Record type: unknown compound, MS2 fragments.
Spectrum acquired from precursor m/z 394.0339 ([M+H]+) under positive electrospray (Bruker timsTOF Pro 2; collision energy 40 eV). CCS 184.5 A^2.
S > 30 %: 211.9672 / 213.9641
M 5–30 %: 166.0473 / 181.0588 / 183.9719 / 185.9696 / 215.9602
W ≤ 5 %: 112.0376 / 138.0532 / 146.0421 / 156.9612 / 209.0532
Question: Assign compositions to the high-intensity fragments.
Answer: 209.0532 C7H8F3N2O2+; 166.0473 C6H7F3NO+
Question: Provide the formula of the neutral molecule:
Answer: C15H12Cl2F3N3O2
Question: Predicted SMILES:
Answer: C(F)(F)(F)CN1CCC(NC(=O)c2[nH]c3ccc(Cl)cc3c2Cl)C1=O
